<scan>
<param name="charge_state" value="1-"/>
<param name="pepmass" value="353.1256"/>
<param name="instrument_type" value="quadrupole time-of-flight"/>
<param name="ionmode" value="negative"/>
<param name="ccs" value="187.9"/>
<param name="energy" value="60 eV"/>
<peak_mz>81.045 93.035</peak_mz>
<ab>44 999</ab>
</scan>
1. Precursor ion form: [M+HCOO]-
2. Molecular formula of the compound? C17H16N4O2
3. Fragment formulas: 93.035 C6H5O-, 81.045 C4H5N2-
4. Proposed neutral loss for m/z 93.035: C12H12N4O3
5. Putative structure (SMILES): Cn1cc(C(=O)NCc2ccnc(Oc3ccccc3)c2)cn1
